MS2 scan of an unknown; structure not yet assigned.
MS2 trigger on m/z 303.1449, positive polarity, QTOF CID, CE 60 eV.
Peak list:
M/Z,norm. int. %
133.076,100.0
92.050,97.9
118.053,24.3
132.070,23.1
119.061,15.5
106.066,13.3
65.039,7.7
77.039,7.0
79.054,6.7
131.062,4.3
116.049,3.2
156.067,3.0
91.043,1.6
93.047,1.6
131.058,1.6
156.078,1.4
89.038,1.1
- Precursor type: [M+H]+
- Which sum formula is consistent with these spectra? C15H18N4O3
- Give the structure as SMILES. COCc1noc(CN2CC(C)C(=O)Nc3ccccc32)n1
